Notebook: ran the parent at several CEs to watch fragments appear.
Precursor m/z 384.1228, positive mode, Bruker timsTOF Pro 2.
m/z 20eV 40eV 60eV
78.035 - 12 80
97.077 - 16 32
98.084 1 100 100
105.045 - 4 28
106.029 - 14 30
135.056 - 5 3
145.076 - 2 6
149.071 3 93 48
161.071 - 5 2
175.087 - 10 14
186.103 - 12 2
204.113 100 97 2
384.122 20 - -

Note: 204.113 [C11H14N3O+] is the top peak at low CE, replaced by 98.084 [C5H10N2+] once the energy is high.
Which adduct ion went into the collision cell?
[M+H]+
For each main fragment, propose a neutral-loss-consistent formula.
204.113 C11H14N3O+; 186.103 C11H12N3+; 175.087 C10H11N2O+; 149.071 C8H9N2O+; 106.029 C6H4NO+; 105.045 C6H5N2+; 98.084 C5H10N2+; 97.077 C5H9N2+
Proposed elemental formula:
C19H18ClN5O2
Candidate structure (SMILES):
O=C(c1ccccn1)N1CCN(Cc2nnc(-c3ccccc3Cl)o2)CC1
